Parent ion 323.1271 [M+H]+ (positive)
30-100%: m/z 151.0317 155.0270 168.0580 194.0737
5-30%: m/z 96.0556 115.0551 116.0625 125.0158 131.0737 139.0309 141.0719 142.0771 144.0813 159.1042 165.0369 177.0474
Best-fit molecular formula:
C15H19ClN4O2
Precursor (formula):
C15H20ClN4O2+
Peak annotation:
194.0737 C11H13ClN+, 168.0580 C9H11ClN+, 155.0270 C8H8ClO+, 151.0317 C9H8Cl+, 139.0309 C8H8Cl+, 125.0158 C7H6Cl+, 116.0625 C9H8+, 115.0551 C9H7+
Anything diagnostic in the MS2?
125.0158 = chlorobenzyl
How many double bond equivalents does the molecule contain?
8
Which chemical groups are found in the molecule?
amide, methoxy, benzene ring, aryl chloride
Can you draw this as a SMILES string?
COC(c1ccc(Cl)cc1)C(C)NC(=O)C(C)n1cncn1
MS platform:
Bruker timsTOF Pro 2
Collision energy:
40 eV
Collision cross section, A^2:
168.3
